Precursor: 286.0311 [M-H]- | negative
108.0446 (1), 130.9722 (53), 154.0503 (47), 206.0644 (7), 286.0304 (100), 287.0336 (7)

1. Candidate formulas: C12H14ClNO3S (+0.3 ppm), C11H14NO4PS (+0.9 ppm), C10H16ClF2NS2 (+1.0 ppm), C8H16Cl2N3O2P (+9.3 ppm); 48 CHNOPSFCl formulas within 10 ppm
2. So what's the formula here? C12H14ClNO3S
3. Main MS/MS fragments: 206.0644 C11H12NOS-, 154.0503 C7H8NO3-, 130.9722 C5H4ClS-
4. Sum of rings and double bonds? 6
5. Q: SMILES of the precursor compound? Cc1csc(C(=O)N2CCCCC2C(=O)O)c1Cl
6. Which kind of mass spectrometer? Bruker timsTOF Pro 2
7. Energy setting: 20 eV
8. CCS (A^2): 227.3
